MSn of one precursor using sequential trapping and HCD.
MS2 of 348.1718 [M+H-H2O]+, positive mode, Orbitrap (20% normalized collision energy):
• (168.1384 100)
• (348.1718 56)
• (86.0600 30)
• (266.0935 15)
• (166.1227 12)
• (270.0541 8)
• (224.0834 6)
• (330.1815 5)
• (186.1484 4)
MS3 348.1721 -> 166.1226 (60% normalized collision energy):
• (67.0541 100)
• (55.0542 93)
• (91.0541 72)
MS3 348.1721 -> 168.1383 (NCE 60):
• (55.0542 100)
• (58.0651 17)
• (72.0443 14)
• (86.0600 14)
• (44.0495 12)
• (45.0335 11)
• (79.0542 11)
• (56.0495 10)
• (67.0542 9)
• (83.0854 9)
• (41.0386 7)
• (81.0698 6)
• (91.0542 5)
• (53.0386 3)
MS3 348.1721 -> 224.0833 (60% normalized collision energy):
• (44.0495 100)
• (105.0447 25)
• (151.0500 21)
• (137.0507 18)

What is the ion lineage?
C18H23FN3O3+ -(C8H7FN2O2)-> C10H16NO+
C18H23FN3O3+ -(C8H5FN2O2)-> C10H18NO+
C18H23FN3O3+ -(C8H12O)-> C10H11FN3O2+
FORMULA	C18H24FN3O4
SMILES	NC(=O)c1cc(NC(=O)N2CCOCC2C2CCCCC2O)ccc1F
